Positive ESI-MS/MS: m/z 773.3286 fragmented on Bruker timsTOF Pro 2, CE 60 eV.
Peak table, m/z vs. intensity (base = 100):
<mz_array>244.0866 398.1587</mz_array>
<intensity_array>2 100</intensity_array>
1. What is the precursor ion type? [2M+Na]+
2. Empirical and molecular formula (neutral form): C21H21N5O2
3. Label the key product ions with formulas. 398.1587 C21H21N5NaO2+
4. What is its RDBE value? 14
5. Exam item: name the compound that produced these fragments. 1-(1,5-diphenyl-1H-1,2,4-triazole-3-carbonyl)piperidine-2-carboxamide
6. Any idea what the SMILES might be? NC(=O)C1CCCCN1C(=O)c1nc(-c2ccccc2)n(-c2ccccc2)n1
